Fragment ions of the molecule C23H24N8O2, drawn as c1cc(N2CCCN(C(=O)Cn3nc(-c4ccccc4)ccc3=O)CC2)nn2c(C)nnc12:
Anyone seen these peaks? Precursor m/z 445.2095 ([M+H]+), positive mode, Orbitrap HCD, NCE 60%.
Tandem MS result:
DOMINANT, > 30 % at m/z 233.151 [C11H17N6+] 185.071 [C11H9N2O+].
INTERMEDIATE, 5–30 % at m/z 157.076 [C10H9N2+].
MINOR, ≤ 5 % at m/z 213.066 [C12H9N2O2+] 176.093 [C8H10N5+] 158.060 157.064 135.067 [C6H7N4+] 130.065.
